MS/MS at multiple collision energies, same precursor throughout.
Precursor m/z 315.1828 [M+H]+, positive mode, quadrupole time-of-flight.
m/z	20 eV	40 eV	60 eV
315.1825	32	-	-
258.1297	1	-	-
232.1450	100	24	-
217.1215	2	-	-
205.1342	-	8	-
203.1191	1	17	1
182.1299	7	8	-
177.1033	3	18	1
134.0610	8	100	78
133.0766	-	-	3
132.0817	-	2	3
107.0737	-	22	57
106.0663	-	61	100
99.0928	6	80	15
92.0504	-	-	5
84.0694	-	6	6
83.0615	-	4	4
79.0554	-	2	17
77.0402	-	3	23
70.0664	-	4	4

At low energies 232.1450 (C13H18N3O+) dominates the spectrum; 106.0663 (C7H8N+) does so at high energies.
Q: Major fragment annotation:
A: 232.1450 C13H18N3O+; 203.1191 C12H15N2O+; 177.1033 C10H13N2O+; 134.0610 C8H8NO+; 107.0737 C7H9N+; 106.0663 C7H8N+; 99.0928 C5H11N2+; 77.0402 C6H5+
Q: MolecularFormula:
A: C17H22N4O2
Q: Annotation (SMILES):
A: C1CN(C(=O)Cc2ccc(C)nc2)CCN1Cc1cc(C)on1
